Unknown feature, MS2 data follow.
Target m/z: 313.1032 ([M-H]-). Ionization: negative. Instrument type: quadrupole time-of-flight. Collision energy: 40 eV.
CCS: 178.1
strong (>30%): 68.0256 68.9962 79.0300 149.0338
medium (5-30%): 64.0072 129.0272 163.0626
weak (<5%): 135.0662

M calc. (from [M-H]-): 313.1032 + 1.0073 = 314.1105 Da
Elemental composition C12H13F3N6O (+0.6 ppm, RDBE 8), picked from 52 formulas within 10 ppm.
So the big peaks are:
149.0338 C5H4F3N2-, loss of C7H8N4O
79.0300 C4H3N2-, loss of C8H9F3N4O
68.9962 CF3-, loss of C11H12N6O
68.0256 C2H2N3-, loss of C10H10F3N3O
64.0072 C3N2-, loss of C9H12F3N4O
Matched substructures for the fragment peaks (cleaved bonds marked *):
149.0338 *c1cc(C(F)(F)F)nn1C
79.0300 *c1cc(*)n(C)n1
68.9962 *C(F)(F)F
68.0256 *c1ncnn1*
What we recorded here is 1-methyl-N-{5H,6H,7H,8H-[1,2,4]triazolo[1,5-a]pyridin-8-yl}-3-(trifluoromethyl)-1H-pyrazole-5-carboxamide, with formula C12H13F3N6O and SMILES c1c(C(F)(F)F)nn(C)c1C(=O)NC1CCCn2ncnc21.
